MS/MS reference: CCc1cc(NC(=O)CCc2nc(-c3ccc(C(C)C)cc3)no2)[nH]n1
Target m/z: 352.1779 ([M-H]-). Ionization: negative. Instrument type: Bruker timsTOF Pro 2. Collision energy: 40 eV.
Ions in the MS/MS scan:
**intense (over 30%)** 110.0730 [C5H8N3-], 136.0521 [C6H6N3O-], 164.0837 [C8H10N3O-]
**moderate (5 to 30%)** 96.0098
**faint (up to 5%)** 121.0284, 122.0727 [C6H8N3-], 159.0942 [C10H11N2-]
Collision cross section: 205.4
